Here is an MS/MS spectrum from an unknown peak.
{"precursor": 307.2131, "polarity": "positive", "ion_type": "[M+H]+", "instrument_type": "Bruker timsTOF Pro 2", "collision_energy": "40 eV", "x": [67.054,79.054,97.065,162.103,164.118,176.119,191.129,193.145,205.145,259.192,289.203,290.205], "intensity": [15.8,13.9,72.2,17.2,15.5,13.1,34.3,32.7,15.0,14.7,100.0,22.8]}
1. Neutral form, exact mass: 306.2056
2. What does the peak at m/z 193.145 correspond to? C10H17N4+
3. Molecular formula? C16H26N4O2
4. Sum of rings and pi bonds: 6
5. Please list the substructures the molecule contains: alcohol; tertiary amine; piperidine
6. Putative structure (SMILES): C1CC(O)(CN2CCCC(c3n[nH]c(C4CC4)n3)C2)CCO1
